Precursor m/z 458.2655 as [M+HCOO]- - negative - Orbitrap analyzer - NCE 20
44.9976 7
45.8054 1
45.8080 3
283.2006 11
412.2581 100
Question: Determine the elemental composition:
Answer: C24H35N3O3
Question: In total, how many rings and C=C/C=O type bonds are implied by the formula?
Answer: 9
Question: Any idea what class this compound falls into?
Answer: Organic acids and derivatives > Carboxylic acids and derivatives > Amino acids, peptides, and analogues
Question: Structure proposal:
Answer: CCOCCCNC(=O)C(Cc1c[nH]c2ccccc12)NC(=O)C1CCC(C)CC1
Question: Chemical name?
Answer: N-(3-ETHOXYPROPYL)-3-(1H-INDOL-3-YL)-2-[(4-METHYLCYCLOHEXYL)FORMAMIDO]PROPANAMIDE
